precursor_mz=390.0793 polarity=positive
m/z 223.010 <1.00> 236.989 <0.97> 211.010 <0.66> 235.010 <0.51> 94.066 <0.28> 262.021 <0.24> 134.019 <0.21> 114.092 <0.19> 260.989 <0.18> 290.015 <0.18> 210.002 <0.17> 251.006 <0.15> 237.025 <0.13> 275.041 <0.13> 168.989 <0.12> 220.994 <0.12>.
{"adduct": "[M+H]+", "formula": "C17H16ClN5O2S", "fragments": "236.989 C10H6ClN2OS+; 220.994 C10H6ClN2S+; 211.010 C9H8ClN2S+", "groups": "amide, benzene ring, thiazole, aryl chloride", "smiles": "CC1(Cn2cc(C(=O)Nc3nc(-c4ccc(Cl)cc4)cs3)nn2)COC1", "instrument": "Bruker timsTOF Pro 2", "collision_energy": "40 eV", "ccs": "199.4"}
